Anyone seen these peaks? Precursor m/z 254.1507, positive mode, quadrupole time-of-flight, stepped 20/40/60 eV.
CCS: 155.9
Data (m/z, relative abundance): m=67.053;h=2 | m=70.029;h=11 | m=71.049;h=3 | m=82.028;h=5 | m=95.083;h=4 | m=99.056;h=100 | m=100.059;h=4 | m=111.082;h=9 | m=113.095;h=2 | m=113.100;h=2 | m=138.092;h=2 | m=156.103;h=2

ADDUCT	[M+H]+
CANDIDATE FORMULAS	C9H20FN3O4 (-1.4 ppm), C12H19N3O3 (+3.1 ppm), C10H21F2N3S (+3.9 ppm), C7H20ClN7O (+6.5 ppm), C12H19F4N (-7.7 ppm); 8 CHNOPSFCl formulas within 10 ppm
FORMULA	C12H19N3O3
RDBE	5
GROUPS	urea
SMILES	O=C(NCCC1CCCCO1)NCc1ccon1
